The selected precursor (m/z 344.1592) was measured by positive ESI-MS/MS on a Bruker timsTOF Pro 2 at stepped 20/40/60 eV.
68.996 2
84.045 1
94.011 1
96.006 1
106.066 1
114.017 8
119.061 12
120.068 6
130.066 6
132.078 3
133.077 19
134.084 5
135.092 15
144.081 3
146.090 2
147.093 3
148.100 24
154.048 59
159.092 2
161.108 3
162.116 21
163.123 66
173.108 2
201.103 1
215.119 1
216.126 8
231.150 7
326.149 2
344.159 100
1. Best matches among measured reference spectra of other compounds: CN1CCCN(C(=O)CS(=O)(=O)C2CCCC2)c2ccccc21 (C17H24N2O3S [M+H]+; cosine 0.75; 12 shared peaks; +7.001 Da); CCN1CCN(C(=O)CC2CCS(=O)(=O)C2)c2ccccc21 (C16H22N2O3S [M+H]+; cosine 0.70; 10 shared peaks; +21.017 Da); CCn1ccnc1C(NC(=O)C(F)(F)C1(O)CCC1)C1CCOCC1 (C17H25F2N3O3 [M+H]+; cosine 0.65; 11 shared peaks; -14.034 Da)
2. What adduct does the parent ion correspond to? [M+H]+
3. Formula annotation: C16H20F3N3O2
4. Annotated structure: CN1CCCN(C(=O)C(C)(C)NC(=O)C(F)(F)F)c2ccccc21
